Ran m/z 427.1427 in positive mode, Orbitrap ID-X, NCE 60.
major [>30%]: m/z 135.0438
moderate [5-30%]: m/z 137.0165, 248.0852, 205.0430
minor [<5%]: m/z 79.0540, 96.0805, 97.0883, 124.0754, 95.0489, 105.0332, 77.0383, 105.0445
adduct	[M+H]+
precursor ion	C21H23N4O4S+
formula	C21H22N4O4S
smiles	c1c(CNC(=O)CN2CCC(c3nc(-c4cccs4)no3)CC2)ccc2c1OCO2
